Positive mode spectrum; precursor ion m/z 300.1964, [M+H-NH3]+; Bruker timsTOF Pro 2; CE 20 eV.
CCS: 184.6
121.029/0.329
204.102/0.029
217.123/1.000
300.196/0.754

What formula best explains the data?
C19H28N2O2
Identify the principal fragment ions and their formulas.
217.123 C14H17O2+; 121.029 C7H5O2+
Tentative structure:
NC(CNC(=O)c1ccc(OCC2CCCCC2)cc1)C1CC1
